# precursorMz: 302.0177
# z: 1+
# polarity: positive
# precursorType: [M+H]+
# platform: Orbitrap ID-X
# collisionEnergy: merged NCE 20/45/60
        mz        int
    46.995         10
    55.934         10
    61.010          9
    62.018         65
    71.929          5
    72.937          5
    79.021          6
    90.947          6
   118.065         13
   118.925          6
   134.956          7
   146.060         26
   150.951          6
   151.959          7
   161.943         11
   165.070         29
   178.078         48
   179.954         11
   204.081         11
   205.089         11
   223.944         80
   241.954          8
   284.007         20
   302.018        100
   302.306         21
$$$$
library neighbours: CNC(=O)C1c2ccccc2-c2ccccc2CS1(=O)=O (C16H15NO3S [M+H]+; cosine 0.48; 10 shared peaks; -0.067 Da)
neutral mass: 301.0102
formula: C15H12BrNO
fragments: 284.007 C15H11BrN+, 178.078 C14H10+, 165.070 C13H9+, 146.060 C9H8NO+, 118.065 C8H8N+
smiles: O=C1Cc2ccccc2C(c2ccc(Br)cc2)N1
